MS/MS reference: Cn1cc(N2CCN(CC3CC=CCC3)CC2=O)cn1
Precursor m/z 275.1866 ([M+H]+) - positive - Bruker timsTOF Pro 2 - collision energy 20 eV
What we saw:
m/z 122.072 | 2 / 124.088 | 18 / 124.113 | 10 / 138.103 | 17 / 138.128 | 6 / 150.128 | 37 / 167.130 | 20 / 247.192 | 100 / 275.187 | 32
Ion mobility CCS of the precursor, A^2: 172.1
